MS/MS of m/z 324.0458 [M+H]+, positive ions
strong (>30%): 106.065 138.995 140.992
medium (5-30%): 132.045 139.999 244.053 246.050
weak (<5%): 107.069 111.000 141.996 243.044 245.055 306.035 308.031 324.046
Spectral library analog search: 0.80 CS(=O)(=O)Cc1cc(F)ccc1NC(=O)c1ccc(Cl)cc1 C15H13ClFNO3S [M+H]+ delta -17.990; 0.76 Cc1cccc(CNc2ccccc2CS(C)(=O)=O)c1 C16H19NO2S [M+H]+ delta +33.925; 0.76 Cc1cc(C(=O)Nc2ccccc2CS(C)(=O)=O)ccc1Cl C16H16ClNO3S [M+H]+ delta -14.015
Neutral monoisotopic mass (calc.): 323.0383
Which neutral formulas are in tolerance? C7H16Cl2FN5O2S (-0.2 ppm), C15H14ClNO3S (+0.7 ppm), C15H12Cl2FN3 (-2.2 ppm), C9H10FN3O9 (-4.9 ppm), C13H10F5NOS (-5.6 ppm); 89 CHNOPSFCl formulas within 10 ppm
What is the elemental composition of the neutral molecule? C15H14ClNO3S
Which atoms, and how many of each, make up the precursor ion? C15H15ClNO3S+
Fragment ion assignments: 244.053 C14H11ClNO+, 138.995 C7H4ClO+, 106.065 C7H8N+
Which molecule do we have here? 3-chloro-N-[2-(methanesulfonylmethyl)phenyl]benzamide
Connectivity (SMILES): CS(=O)(=O)Cc1ccccc1NC(=O)c1cccc(Cl)c1
Instrument: Bruker timsTOF Pro 2
CE: 20 eV
CCS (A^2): 170.1
